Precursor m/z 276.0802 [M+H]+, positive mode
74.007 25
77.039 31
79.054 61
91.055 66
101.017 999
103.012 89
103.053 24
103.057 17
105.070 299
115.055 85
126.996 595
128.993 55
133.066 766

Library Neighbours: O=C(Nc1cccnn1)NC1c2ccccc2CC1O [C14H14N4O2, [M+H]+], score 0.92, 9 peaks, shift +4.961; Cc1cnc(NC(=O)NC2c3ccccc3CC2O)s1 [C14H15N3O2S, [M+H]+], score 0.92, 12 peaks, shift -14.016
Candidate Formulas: C13H13N3O2S (+0.3 ppm), C9H16ClF2NO4 (-2.4 ppm), C10H11F2N3O4 (+4.2 ppm), C6H16ClFN5O2P (+5.5 ppm), C9H13N3O7 (-8.8 ppm); 33 CHNOPSFCl formulas within 10 ppm
Formula: C13H13N3O2S
Smiles: O=C(Nc1nccs1)NC1c2ccccc2CC1O
Name: 3-[(1R,2S)-2-hydroxy-2,3-dihydro-1H-inden-1-yl]-1-(1,3-thiazol-2-yl)urea
Instrument: Bruker timsTOF Pro 2
Collision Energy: 40 eV
Ccs: 157.7
